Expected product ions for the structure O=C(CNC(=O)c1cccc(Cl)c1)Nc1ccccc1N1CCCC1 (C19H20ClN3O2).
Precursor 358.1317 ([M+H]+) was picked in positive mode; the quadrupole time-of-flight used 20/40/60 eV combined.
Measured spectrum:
strong (>30%): 111.000 138.995 163.123 358.132
medium (5-30%): 121.076 161.108 168.021 182.037 340.121
weak (<5%): 94.066 119.061 131.065 159.092 173.107 185.108 187.087 196.016
CCS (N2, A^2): 185.1
